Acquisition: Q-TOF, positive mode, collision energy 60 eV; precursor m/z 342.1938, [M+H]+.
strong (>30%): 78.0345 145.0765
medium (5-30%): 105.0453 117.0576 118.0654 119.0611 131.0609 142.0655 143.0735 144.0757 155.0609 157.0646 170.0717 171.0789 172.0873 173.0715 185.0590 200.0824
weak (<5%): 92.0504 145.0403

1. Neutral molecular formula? C18H23N5O2
2. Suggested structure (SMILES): CCc1c(C(=O)N2CCCC(C(=O)NC)C2)cnn1-c1ccccn1
